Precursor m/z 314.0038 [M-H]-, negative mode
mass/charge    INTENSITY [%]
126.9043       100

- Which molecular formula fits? C12H14INO
- Identify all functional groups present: amide; benzene ring
- Putative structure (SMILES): O=C(Nc1ccc(I)cc1)C1CCCC1
- Instrument: Orbitrap ID-X
- Energy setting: 60% (normalized)
